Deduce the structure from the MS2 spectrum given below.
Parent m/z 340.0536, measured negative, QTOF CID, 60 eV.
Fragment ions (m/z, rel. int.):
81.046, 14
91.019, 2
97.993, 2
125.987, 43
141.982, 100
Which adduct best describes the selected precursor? [M-H]-
Elemental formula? C14H16ClN3O3S
Elucidated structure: Cc1cnn(C2CCN(S(=O)(=O)c3cccc(Cl)c3O)C2)c1
Molecule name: 2-chloro-6-{[3-(4-methyl-1H-pyrazol-1-yl)pyrrolidin-1-yl]sulfonyl}phenol
